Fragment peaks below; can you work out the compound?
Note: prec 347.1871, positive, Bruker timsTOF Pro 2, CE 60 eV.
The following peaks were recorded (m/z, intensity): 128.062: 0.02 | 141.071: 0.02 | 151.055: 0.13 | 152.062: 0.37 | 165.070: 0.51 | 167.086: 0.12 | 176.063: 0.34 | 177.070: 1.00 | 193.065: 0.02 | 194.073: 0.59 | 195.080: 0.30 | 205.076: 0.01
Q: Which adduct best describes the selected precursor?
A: [M+H]+
Q: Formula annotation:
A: C21H22N4O
Q: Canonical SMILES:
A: O=C(c1ccccc1Cc1ccccc1)N1CCC(n2ccnn2)CC1
